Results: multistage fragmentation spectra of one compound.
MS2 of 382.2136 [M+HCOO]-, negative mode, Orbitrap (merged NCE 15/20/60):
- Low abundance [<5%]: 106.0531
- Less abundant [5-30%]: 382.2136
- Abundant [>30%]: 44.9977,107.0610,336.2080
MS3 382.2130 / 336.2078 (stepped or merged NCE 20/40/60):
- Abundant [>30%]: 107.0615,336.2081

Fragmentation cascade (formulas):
C22H28N3O3-, minus CH2O2 gives C21H26N3O-
Which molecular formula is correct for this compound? C21H27N3O
Proposed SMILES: O=C(NCC1(Cc2ccccc2)CCCCC1)C1CC1c1c[nH]cn1
